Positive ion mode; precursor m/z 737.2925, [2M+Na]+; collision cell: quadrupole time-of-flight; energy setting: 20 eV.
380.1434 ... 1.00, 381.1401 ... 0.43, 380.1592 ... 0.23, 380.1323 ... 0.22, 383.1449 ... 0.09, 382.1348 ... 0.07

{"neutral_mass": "357.1511", "formula": "C19H23N3O2S"}
